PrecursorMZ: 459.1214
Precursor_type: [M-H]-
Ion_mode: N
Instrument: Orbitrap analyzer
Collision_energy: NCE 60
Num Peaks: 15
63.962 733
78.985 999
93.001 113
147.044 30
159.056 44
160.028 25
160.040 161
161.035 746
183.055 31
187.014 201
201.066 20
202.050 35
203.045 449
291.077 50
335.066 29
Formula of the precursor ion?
C22H23N2O7S-
Suggest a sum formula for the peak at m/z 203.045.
C10H7N2O3-
Proposed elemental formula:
C22H24N2O7S
double_bond_equivalents:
12
Any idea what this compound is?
Apremilast
Structure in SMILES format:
CCOc1cc(C(CS(C)(=O)=O)N2C(=O)c3cccc(NC(C)=O)c3C2=O)ccc1OC
